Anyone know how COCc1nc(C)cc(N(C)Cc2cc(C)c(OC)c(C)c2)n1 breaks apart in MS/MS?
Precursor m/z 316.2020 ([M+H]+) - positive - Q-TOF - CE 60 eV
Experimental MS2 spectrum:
**>30%** 91.055,105.070,106.078,134.073,149.097
**5-30%** 77.039,79.054,103.055,115.054,119.086,133.066
**<5%** 93.070,117.070,119.049
Ion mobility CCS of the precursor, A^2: 183.7
